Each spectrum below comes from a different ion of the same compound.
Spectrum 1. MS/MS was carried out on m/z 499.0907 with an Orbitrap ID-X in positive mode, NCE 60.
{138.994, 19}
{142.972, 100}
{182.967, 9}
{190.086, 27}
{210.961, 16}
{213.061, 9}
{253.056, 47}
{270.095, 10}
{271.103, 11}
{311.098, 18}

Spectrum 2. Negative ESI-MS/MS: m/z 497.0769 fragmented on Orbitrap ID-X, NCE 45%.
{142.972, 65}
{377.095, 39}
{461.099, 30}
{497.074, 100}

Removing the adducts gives 498.0834 from 499.0907 as [M+H]+; 498.0842 from 497.0769 as [M-H]-.
Elemental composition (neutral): C25H23ClN2O3S2. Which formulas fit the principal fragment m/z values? from the [M-H]- precursor, 461.099 C25H21N2O3S2-; 142.972 C6H4ClS-. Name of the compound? GNE-140. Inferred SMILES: O=C1NC(c2ccc(N3CCOCC3)cc2)(c2ccsc2)CC(O)=C1Sc1ccccc1Cl.
